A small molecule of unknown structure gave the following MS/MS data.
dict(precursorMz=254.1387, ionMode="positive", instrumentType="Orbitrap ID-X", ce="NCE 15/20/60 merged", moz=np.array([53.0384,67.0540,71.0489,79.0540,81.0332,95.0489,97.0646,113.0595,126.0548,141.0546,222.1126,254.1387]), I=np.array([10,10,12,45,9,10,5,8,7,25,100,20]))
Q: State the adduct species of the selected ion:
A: [M+H]+
Q: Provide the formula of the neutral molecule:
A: C13H19NO4
Q: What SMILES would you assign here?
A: COC(=O)C1CCC1C(=O)NC1CC2CCC1O2
